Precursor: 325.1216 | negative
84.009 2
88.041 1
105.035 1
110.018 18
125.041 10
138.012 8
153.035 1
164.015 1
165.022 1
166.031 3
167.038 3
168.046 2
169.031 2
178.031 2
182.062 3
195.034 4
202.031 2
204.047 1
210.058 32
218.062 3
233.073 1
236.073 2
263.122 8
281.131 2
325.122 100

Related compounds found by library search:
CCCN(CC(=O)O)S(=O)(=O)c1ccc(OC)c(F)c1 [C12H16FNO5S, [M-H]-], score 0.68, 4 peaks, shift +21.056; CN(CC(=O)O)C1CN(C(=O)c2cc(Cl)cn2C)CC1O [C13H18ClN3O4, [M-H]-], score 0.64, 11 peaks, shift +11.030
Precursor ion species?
[M-H]-
Monoisotopic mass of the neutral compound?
326.1278
Which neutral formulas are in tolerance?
C12H20F2N2O6 (-0.2 ppm), C15H19FN2O5 (+3.3 ppm), C18H24ClFS (+5.4 ppm), C15H22ClF3O2 (+8.7 ppm); 54 CHNOPSFCl formulas within 10 ppm
What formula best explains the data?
C15H19FN2O5
Can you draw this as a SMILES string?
COc1ccc(C(=O)N2CC(O)C(N(C)CC(=O)O)C2)cc1F
Which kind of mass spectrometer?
Bruker timsTOF Pro 2
Collision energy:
stepped 20/40/60 eV
Collision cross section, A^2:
182.8
